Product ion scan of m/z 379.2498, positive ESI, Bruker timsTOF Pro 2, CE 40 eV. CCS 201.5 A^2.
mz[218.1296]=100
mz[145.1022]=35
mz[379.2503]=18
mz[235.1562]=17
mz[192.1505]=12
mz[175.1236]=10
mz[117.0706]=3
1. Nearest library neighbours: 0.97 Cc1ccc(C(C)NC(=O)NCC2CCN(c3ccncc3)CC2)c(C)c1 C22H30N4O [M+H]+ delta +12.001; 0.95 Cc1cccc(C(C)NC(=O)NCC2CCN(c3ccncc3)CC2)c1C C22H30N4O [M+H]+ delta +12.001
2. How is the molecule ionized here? [M+H]+
3. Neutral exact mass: 378.2420
4. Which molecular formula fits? C23H30N4O
5. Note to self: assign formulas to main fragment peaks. 235.1562 C12H19N4O+; 218.1296 C12H16N3O+; 192.1505 C11H18N3+; 175.1236 C11H15N2+; 145.1022 C11H13+
6. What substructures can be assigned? urea; benzene ring; pyridine; piperidine
7. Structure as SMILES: CC1(C)CC(NC(=O)NCC2CCN(c3ccncc3)CC2)c2ccccc21
